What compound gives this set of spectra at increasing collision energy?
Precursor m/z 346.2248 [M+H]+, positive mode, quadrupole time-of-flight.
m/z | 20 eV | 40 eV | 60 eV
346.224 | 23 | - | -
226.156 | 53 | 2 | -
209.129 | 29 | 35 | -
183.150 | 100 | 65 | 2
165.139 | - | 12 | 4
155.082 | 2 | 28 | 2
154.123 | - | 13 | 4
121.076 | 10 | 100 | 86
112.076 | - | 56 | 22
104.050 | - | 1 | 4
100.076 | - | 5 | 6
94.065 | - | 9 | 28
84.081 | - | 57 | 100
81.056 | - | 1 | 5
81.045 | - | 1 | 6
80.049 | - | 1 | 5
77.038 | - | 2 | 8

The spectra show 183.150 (C10H19N2O+) as the strongest signal at low energy, with 84.081 (C5H10N+) taking its place at high energy.
- Annotated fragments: 226.156 C11H20N3O2+; 209.129 C11H17N2O2+; 183.150 C10H19N2O+; 165.139 C10H17N2+; 155.082 C7H11N2O2+; 154.123 C9H16NO+; 121.076 C7H9N2+; 112.076 C6H10NO+
- Elemental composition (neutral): C18H27N5O2
- Please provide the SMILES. O=C(NCC1CC1)C1CCCN(C(=O)NC2CCCc3cn[nH]c32)C1
